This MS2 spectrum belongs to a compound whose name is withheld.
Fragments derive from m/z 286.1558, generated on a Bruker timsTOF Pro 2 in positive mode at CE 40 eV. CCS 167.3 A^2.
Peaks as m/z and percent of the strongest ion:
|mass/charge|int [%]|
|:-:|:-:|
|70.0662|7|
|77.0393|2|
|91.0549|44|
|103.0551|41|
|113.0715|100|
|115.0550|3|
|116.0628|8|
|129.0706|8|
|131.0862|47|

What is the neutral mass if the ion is [M+H]+? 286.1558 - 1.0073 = 285.1485 Da.
How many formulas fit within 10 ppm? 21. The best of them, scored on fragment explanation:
C13H20FN3O3 -1.2 ppm, 96%
C16H19N3O2 +2.8 ppm, 100%
C9H16FN9O +8.2 ppm, 100%
C13H23N3O2S -9.0 ppm, 96%
Rather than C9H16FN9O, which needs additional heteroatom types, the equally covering C16H19N3O2 is selected (+2.8 ppm, RDBE 9).
Product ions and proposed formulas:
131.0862 C10H11+, loss of C6H9N3O2
129.0706 C10H9+, loss of C6H11N3O2
113.0715 C5H9N2O+, loss of C11H11NO
103.0551 C8H7+, loss of C8H13N3O2
91.0549 C7H7+, loss of C9H13N3O2
Proposed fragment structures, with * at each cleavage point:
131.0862 *C1(c2ccccc2)CCC1
129.0706 *C1(c2ccccc2)CCC1
113.0715 *Nc1nc(C)c(C)o1
Spectrum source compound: Cc1nc(NC(=O)NC2(c3ccccc3)CCC2)oc1C, C16H19N3O2.
